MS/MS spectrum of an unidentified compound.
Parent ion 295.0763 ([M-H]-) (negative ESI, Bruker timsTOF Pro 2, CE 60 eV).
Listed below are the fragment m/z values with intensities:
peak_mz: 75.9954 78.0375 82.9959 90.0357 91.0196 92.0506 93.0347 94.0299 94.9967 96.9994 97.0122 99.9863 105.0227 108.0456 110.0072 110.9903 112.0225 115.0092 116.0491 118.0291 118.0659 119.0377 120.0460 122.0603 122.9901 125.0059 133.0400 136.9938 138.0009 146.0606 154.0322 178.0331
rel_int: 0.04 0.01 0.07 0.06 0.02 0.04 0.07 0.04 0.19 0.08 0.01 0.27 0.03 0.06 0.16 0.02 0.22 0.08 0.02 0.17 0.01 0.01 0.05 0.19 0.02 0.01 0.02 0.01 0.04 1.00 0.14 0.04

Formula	C13H16N2O4S
Smiles	CC(=O)NCc1ccc(C(=O)N2CCCC2C(=O)O)s1
